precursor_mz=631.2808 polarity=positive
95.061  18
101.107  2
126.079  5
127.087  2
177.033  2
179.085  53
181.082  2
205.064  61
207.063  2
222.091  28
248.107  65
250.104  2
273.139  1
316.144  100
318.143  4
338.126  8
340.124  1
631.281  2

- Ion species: [2M+H]+
- Candidate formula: C12H21N5O3S
- Annotated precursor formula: C24H43N10O6S2+
- Which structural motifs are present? sulfonamide, urea, pyrazole
- Structure, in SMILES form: CC(NC(=O)N1CCCN(S(C)(=O)=O)CC1)c1cn[nH]c1
- Instrument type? Bruker timsTOF Pro 2
- Which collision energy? stepped 20/40/60 eV
- Collision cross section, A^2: 232.5
